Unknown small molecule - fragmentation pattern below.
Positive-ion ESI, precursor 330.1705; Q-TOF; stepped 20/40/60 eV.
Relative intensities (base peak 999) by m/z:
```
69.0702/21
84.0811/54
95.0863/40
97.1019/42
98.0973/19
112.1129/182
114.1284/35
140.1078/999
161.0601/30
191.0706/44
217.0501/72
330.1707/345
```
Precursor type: [M+H]+. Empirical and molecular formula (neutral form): C19H23NO4. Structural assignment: CCC1CCCCN1C(=O)Cc1cc(=O)oc2cc(OC)ccc12.
